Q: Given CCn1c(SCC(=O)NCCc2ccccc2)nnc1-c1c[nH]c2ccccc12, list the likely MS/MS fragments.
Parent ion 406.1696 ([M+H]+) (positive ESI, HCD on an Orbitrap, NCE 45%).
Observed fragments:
105.0697, 12
142.0651, 12
144.0443, 52
198.0661, 100
229.0545, 16
243.0701, 9
245.0856, 7
285.0808, 41
